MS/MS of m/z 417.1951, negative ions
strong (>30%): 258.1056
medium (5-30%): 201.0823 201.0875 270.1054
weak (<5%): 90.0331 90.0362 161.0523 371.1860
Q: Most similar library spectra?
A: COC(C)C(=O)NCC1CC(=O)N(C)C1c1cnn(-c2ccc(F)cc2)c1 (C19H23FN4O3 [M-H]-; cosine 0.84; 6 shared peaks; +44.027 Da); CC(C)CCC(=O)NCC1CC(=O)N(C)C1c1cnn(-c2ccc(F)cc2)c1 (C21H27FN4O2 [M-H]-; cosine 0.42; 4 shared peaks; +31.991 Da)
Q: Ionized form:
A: [M+HCOO]-
Q: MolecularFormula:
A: C20H25FN4O2
Q: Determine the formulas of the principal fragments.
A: 270.1054 C15H13FN3O-, 258.1056 C14H13FN3O-, 201.0823 C12H10FN2-
Q: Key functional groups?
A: amide, lactam, benzene ring, pyrazole, aryl fluoride
Q: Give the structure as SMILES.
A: CN1C(=O)CC(CNC(=O)C(C)(C)C)C1c1cnn(-c2ccc(F)cc2)c1
Q: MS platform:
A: Bruker timsTOF Pro 2
Q: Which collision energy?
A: 40 eV
Q: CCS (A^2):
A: 200.1
